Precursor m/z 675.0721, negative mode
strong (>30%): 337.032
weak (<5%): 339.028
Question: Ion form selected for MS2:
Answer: [2M-H]-
Question: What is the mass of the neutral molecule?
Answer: 338.0395
Question: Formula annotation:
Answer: C14H14N2O4S2
Question: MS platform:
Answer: Bruker timsTOF Pro 2
Question: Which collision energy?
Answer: 20 eV
Question: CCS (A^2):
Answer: 235.7
